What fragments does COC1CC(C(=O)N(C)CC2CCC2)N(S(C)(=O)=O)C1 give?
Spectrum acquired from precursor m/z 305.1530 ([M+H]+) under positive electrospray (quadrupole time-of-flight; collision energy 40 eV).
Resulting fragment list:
68.0498: 602;
82.0657: 20;
99.0686: 59;
100.0763: 343;
109.0763: 50;
127.0879: 40;
128.1079: 58;
146.0279: 1000;
148.0233: 59;
178.0539: 324
CCS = 167.1
